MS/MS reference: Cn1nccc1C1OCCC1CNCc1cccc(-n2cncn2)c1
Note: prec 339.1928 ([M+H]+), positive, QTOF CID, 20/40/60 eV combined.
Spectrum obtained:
77.039 3; 104.050 5; 122.084 6; 123.092 7; 135.092 4; 153.103 100; 158.072 56; 187.098 16
